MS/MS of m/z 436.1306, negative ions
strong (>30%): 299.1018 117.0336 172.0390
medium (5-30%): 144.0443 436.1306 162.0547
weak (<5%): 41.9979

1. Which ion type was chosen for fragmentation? [M-H]-
2. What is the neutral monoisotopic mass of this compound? 437.1387
3. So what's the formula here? C23H20FN3O5
4. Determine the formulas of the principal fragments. 41.9979 CNO-
5. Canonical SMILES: O=C(Cn1c(=O)n(-c2ccc(F)cc2)c(=O)c2oc3ccccc3c21)NCC1CCCO1
6. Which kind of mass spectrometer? Orbitrap ID-X
7. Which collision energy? stepped or merged NCE 20/30/60
